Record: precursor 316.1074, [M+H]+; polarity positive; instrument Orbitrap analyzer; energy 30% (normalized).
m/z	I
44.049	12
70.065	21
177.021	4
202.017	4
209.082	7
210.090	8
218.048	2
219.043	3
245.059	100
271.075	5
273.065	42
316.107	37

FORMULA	C14H14ClN7
GROUPS	secondary amine; aniline nitrogen; benzene ring; piperazine; pyrimidine; aryl chloride
SMILES	Clc1ccc(-n2nnc3c(N4CCNCC4)ncnc32)cc1
NAME	3-(4-chlorophenyl)-7-(piperazin-1-yl)-3H-[1,2,3]triazolo[4,5-d]pyrimidine
